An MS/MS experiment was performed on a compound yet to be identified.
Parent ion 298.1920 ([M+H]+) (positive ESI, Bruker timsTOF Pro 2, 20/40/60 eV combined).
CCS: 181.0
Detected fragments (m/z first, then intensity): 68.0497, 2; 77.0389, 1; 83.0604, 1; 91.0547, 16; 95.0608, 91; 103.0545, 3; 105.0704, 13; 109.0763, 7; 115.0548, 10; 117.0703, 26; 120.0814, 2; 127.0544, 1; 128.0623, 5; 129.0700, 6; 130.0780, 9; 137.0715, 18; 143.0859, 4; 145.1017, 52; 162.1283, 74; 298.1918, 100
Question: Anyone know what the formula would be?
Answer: C18H23N3O
Question: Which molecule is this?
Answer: 1-(1,1-dimethyl-1,2,3,4-tetrahydroisoquinolin-2-yl)-3-(1-methyl-1H-pyrazol-4-yl)propan-1-one
Question: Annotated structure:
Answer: Cn1cc(CCC(=O)N2CCc3ccccc3C2(C)C)cn1
